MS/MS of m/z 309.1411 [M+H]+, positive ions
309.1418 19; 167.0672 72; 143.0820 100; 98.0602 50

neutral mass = 308.1336
candidate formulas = C16H18F2N2O2 (+0.6 ppm), C11H21FN4O3S (+6.4 ppm), C16H21FN2OS (-6.6 ppm); 34 CHNOPSFCl formulas within 10 ppm
formula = C16H18F2N2O2
rdbe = 8
smiles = c1(F)cc(F)c2c(c1)C(NC(=O)C1CCCC(=O)N1)CCC2
instrument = Bruker timsTOF Pro 2
collision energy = 20 eV
ccs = 178.8
